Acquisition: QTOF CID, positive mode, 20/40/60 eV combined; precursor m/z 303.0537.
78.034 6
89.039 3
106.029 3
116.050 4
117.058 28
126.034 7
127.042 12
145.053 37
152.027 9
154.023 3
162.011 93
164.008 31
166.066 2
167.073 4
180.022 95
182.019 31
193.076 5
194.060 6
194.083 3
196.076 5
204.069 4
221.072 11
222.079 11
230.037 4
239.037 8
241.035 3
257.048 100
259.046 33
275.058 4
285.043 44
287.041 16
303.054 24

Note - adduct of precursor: [M+H]+
Provide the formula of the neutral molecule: C15H11ClN2O3
Can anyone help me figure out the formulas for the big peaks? 285.043 C15H10ClN2O2+, 257.048 C14H10ClN2O+, 222.079 C14H10N2O+, 221.072 C14H9N2O+, 180.022 C9H7ClNO+, 162.011 C9H5ClN+, 127.042 C9H5N+, 117.058 C8H7N+
Detected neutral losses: H2O (water) to 285.043, CH2O2 (formic acid (or H2O + CO)) to 257.048
Q: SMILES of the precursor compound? O=C(O)c1ccc(C(=O)N2CCc3ccc(Cl)cc32)cn1
